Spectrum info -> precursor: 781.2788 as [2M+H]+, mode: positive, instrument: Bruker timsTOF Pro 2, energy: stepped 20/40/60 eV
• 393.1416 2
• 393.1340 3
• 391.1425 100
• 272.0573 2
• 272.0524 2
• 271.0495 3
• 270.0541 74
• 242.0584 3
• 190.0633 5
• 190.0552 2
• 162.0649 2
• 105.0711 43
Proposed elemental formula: C18H22N4O4S
Annotated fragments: 271.0495 C9H11N4O4S+, 270.0541 C10H12N3O4S+, 105.0711 C8H9+
Please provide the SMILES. Cc1ccc(CNC(=O)Cn2cnc3c(c2=O)CCN(S(C)(=O)=O)C3)cc1
